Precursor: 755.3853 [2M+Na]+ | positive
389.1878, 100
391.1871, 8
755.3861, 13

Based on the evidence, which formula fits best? C19H30N2O3S. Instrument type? Bruker timsTOF Pro 2. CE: 20 eV. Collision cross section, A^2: 264.5.
